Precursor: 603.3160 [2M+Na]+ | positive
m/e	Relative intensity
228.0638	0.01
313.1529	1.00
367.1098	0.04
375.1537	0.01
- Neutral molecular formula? C16H22N2O3
- Substructures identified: methoxy, urea, benzene ring
- Suggested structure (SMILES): COc1cccc2c1OCC(NC(=O)NC1CCCC1)C2
- Which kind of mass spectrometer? Bruker timsTOF Pro 2
- Collision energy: stepped 20/40/60 eV
- Collision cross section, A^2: 292.4
